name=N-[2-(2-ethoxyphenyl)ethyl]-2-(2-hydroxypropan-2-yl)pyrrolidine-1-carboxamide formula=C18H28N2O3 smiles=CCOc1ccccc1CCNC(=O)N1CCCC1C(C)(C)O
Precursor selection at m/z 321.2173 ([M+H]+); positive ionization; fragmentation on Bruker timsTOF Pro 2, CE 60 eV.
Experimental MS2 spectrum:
67.055 / 86 <C5H7+>
68.050 / 47 <C4H6N+>
77.039 / 142 <C6H5+>
79.055 / 39 <C6H7+>
82.066 / 110 <C5H8N+>
84.081 / 443 <C5H10N+>
91.055 / 92 <C7H7+>
93.070 / 101 <C7H9+>
95.086 / 156 <C7H11+>
96.081 / 436 <C6H10N+>
97.089 / 497 <C6H11N+>
103.055 / 141 <C8H7+>
110.097 / 149 <C7H12N+>
112.113 / 999 <C7H14N+>
121.066 / 209 <C8H9O+>
138.092 / 66 <C8H12NO+>
Ion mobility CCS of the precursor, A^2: 175.7
